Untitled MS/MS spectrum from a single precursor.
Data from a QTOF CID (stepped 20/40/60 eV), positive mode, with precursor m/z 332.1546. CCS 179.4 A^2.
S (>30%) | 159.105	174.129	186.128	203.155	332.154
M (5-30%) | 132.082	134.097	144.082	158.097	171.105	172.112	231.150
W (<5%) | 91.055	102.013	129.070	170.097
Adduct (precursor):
[M+H]+
Formula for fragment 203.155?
C13H19N2+
The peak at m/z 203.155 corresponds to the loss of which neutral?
C3H3N3OS
Which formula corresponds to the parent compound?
C16H21N5OS
functional_groups:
amide; tertiary amine; aniline nitrogen; benzene ring; pyrrolidine
Write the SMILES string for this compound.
CN(C)c1cccc(C2CCCN2CC(=O)Nc2nncs2)c1
